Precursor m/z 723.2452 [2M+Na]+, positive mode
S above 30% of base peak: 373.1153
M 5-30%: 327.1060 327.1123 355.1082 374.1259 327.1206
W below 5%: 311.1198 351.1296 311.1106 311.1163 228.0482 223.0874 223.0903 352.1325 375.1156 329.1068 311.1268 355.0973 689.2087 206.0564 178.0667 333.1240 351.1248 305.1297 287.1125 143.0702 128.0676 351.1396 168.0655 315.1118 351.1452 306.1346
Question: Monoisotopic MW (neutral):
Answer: 350.1278
Question: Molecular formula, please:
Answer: C17H19FN2O5
Question: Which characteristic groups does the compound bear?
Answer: carboxylic acid, amide, lactam, alcohol, benzene ring, piperidine, aryl fluoride
Question: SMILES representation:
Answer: O=C(C1CCN(c2ccc(F)cc2)C1=O)N1CCC(O)(C(=O)O)CC1
Question: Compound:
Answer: 1-[1-(4-fluorophenyl)-2-oxopyrrolidine-3-carbonyl]-4-hydroxypiperidine-4-carboxylic acid
Question: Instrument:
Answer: Bruker timsTOF Pro 2
Question: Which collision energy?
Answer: 60 eV
Question: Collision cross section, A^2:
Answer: 244.7
